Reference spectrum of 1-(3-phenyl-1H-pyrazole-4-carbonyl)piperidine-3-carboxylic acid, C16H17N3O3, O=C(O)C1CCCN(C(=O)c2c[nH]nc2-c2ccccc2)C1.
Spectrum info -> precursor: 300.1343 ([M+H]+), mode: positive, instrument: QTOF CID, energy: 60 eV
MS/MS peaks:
144.0451  100
171.0560  88
116.0502  57
77.0397  35
115.0554  20
89.0396  17
130.0296  10
104.0502  9
Ion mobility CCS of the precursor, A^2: 166.8
